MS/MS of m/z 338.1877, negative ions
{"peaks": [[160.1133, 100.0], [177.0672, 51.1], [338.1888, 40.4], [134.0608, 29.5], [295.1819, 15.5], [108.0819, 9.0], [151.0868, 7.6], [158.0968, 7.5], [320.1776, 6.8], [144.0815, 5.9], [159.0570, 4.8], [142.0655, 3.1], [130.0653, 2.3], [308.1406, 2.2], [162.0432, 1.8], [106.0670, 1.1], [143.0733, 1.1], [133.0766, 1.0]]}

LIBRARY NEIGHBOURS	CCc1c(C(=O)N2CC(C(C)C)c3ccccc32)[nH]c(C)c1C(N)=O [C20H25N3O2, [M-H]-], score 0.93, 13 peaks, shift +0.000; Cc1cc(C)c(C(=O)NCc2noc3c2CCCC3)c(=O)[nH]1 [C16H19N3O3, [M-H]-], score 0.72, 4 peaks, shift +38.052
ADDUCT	[M-H]-
CANDIDATE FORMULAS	C20H25N3O2 (+0.9 ppm), C13H25N9S (-1.1 ppm), C13H30FN5S2 (+6.8 ppm); 29 CHNOPSFCl formulas within 10 ppm
FORMULA	C20H25N3O2
PRECURSOR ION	C20H24N3O2-
FRAGMENTS	320.1776 C20H22N3O-; 295.1819 C19H23N2O-; 177.0672 C9H9N2O2-; 160.1133 C11H14N-; 158.0968 C11H12N-; 151.0868 C8H11N2O-; 134.0608 C8H8NO-; 108.0819 C7H10N-
NEUTRAL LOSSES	H2O (water) to 320.1776; CHNO (isocyanic acid) to 295.1819
SMILES	CCc1c(C(=O)N2c3ccccc3C(C)(C)C2C)[nH]c(C)c1C(N)=O
INSTRUMENT	Bruker timsTOF Pro 2
COLLISION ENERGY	40 eV
CCS	187.4
